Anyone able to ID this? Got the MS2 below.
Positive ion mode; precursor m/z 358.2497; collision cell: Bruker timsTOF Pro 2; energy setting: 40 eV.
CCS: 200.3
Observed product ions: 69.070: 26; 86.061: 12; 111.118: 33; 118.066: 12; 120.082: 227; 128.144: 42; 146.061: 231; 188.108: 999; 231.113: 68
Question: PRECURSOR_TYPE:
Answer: [M+H]+
Question: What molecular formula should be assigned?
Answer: C21H31N3O2
Question: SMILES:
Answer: CC1CCC(NC(=O)NCCCC(=O)N2Cc3ccccc3C2)CC1C
Question: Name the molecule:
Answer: 3-[4-(2,3-dihydro-1H-isoindol-2-yl)-4-oxobutyl]-1-(3,4-dimethylcyclohexyl)urea
